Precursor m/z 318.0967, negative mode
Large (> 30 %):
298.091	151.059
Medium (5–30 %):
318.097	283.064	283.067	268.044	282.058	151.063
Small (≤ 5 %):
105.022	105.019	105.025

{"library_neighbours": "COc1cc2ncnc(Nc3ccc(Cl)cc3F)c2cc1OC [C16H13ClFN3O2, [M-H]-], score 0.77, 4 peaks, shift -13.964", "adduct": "[M-H]-", "formula": "C17H18FNO2S", "precursor_ion": "C17H17FNO2S-", "fragments": "298.091 C17H16NO2S-, 283.067 C16H13NO2S-, 282.058 C16H12NO2S-, 268.044 C15H10NO2S-, 151.059 C9H11S-", "name": "N-(2-fluoro-6-methoxyphenyl)-5-methyl-4,5,6,7-tetrahydro-1-benzothiophene-2-carboxamide", "smiles": "COc1cccc(F)c1NC(=O)c1cc2c(s1)CCC(C)C2", "instrument": "Bruker timsTOF Pro 2", "collision_energy": "20/40/60 eV combined", "ccs": "180.8"}
